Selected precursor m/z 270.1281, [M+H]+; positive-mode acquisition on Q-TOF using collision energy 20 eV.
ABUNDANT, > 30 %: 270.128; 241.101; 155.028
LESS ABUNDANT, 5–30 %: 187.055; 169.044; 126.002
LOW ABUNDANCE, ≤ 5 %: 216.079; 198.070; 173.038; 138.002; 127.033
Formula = C12H19N3O2S
Smiles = CCC1COCCN1C(=O)c1csc(CCN)n1
